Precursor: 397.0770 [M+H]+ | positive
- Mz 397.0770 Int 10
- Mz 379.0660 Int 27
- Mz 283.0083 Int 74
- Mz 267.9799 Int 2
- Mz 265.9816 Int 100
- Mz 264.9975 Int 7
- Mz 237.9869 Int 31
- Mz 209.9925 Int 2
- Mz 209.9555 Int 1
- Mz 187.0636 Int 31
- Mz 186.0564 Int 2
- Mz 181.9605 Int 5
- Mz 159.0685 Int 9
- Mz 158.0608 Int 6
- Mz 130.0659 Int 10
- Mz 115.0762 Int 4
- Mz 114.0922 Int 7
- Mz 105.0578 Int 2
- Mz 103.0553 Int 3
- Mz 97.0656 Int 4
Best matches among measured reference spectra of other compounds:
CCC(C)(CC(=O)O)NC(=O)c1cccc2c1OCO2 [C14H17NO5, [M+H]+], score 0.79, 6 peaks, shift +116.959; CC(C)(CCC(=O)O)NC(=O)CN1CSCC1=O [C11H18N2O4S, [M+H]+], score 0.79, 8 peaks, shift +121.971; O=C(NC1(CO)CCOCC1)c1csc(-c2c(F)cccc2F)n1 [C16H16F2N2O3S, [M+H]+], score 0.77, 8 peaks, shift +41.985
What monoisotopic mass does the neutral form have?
396.0685
State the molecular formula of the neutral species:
C17H21BrN2O4
Q: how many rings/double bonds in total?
8
Any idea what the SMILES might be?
CC(C)(CCC(=O)O)NC(=O)C1CCN(c2ccccc2Br)C1=O
Instrument:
Bruker timsTOF Pro 2
Energy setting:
stepped 20/40/60 eV
CCS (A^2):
182.3
